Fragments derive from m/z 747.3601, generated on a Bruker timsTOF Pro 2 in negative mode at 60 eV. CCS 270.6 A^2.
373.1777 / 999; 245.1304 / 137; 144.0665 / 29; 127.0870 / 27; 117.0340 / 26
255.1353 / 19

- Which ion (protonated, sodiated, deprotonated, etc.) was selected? [2M-H]-
- Molecular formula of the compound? C20H26N2O5
- Substructures: carboxylic acid, amide, alcohol, benzene ring, piperidine
- SMILES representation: O=C(Cc1ccccc1)N1CCCC(C(=O)N2CCC(O)(C(=O)O)CC2)C1
